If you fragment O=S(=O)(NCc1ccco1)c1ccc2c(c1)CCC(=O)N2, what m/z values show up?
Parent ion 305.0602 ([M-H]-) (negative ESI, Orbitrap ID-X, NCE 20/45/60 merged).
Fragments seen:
mass	RelativeIntensity	ion
63.962	6.4	O2S-
64.970	19.1	HO2S-
67.018	4.5	C4H3O-
144.045	6.4	C9H6NO-
145.053	4.8	C9H7NO-
146.060	27.4	C9H8NO-
160.063	9.0
161.047	5.2
173.071	4.3
210.022	17.0	C9H8NO3S-
225.033	7.4	C9H9N2O3S-
305.060	100.0	C14H13N2O4S-
